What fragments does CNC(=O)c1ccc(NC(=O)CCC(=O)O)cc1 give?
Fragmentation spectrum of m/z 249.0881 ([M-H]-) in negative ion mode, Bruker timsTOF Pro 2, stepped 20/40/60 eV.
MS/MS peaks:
92.0507 787
99.0088 244
117.0455 43
148.0771 28
149.0723 999
205.0984 295
231.0771 47
249.0884 44
Collision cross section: 162.0
